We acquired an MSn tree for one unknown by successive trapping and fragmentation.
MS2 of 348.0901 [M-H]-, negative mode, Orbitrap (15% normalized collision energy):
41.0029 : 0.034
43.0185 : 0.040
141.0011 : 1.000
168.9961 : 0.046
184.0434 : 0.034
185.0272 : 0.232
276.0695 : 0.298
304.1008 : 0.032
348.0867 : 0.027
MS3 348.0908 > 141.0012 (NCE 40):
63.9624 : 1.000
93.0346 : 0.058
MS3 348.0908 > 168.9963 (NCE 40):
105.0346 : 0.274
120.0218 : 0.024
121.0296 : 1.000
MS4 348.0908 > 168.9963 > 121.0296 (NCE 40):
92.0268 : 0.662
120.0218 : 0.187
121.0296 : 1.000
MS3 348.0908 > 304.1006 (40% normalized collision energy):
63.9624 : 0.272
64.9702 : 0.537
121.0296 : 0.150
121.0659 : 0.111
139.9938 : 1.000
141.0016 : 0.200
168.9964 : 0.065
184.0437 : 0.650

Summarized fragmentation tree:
C17H18NO5S- -(C11H13NO3)-> C6H5O2S-
C17H18NO5S- -(C10H13NO2)-> C7H5O3S- -(OS)-> C7H5O2-
C17H18NO5S- -(CO2)-> C16H18NO3S-
1. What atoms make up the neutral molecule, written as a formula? C17H19NO5S
2. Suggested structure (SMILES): CCOc1ccc(S(=O)(=O)N(C)Cc2ccccc2)cc1C(=O)O
